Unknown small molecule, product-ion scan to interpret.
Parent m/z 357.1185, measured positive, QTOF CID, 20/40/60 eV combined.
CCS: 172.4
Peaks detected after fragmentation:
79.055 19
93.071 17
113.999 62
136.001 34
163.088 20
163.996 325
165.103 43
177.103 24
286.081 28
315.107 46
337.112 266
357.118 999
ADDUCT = [M+H]+
NEUTRAL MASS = 356.1096
NEUTRAL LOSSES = FH (hydrogen fluoride) to 337.112
FORMULA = C15H15F3N4O3
GROUPS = amide, pyrrolidine, trifluoromethyl
SMILES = Cc1nnc(C23CCCC2CN(C(=O)c2ncoc2C(F)(F)F)C3)o1
